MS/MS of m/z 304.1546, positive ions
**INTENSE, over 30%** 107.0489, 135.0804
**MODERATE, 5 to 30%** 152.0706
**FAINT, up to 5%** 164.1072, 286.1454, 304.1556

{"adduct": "[M+H]+", "candidate_formulas": "C9H23ClFN5O3 (-0.1 ppm), C17H21NO4 (+0.9 ppm), C12H22ClN5O2 (+3.7 ppm); 11 CHNOPSFCl formulas within 5 ppm", "formula": "C17H21NO4", "precursor_ion": "C17H22NO4+", "fragments": "152.0706 C8H10NO2+, 135.0804 C9H11O+, 107.0489 C7H7O+", "diagnostic_ions": "107.0489 = hydroxybenzyl", "rdbe": "8", "class": "Benzenoids > Benzene and substituted derivatives > Phenethylamines", "groups": "phenol, alcohol, secondary amine, benzene ring", "name": "fenoterol", "smiles": "CC(Cc1ccc(O)cc1)NCC(O)c1cc(O)cc(O)c1", "instrument": "Orbitrap ID-X", "collision_energy": "NCE 30"}
